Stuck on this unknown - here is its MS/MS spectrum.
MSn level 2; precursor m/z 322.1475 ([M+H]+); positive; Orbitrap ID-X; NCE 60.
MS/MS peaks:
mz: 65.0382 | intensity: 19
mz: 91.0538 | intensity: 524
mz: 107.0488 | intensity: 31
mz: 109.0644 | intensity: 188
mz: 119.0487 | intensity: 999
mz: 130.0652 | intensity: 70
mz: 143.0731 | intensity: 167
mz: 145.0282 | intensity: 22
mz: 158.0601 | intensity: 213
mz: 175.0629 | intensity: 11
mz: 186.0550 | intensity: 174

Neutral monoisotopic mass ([M+H]+): 322.1475 - 1.0073 = 321.1402 Da
15 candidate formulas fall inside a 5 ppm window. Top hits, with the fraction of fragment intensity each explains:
C15H17F2N5O +0.3 ppm, 91%
C17H23NO3S +1.1 ppm, 100%
C12H18F3N5O2 -3.2 ppm, 80%
C17H23NO3S explains the most fragment signal, so it is taken as the formula (+1.1 ppm, 7 rings plus double bonds).
Explaining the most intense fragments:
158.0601 C10H8NO+, loss of C7H16O2S
143.0731 C10H9N+, loss of C7H15O3S
130.0652 C9H8N+, loss of C8H16O3S
119.0487 C8H7O+, loss of C9H17NO2S
107.0488 C7H7O+, loss of C10H17NO2S
91.0538 C7H7+, loss of C10H17NO3S
Cleaved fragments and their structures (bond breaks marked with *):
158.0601 *c1ccccc1C(=O)N1CC(*)C1
119.0487 *C(=O)c1ccccc1C
107.0488 *C(=O)c1ccccc1*
91.0538 *c1ccccc1C
Confirmed: Cc1ccccc1C(=O)N1CC(S(=O)(=O)C2CCCCC2)C1 (C17H23NO3S).
